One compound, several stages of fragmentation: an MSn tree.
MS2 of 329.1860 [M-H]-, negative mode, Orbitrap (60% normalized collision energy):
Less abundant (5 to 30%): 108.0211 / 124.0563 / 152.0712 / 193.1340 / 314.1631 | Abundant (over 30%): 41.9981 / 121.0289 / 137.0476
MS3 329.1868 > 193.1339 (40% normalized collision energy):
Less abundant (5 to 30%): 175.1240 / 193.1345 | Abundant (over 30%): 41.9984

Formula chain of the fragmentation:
C19H25N2O3- -(C8H8O2)-> C11H17N2O-
{"formula": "C19H26N2O3", "smiles": "COc1ccc(CNC(=O)NC23CC4CC(CC(C4)C2)C3)cc1O"}
